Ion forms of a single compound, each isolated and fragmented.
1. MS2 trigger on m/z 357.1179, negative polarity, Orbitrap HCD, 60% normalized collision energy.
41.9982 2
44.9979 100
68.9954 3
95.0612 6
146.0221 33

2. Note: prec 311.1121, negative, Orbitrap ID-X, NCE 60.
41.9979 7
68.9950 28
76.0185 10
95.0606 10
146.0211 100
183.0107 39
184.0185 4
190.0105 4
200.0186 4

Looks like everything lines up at 312.1197 from 357.1179 as [M+HCOO]-, 312.1194 from 311.1121 as [M-H]- neutral.
1. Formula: C14H15F3N4O
2. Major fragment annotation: from the [M-H]- precursor, 41.9979 CNO-
3. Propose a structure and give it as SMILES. Cc1c(C(=O)NC(C)c2ccc(C(F)(F)F)nc2)cnn1C
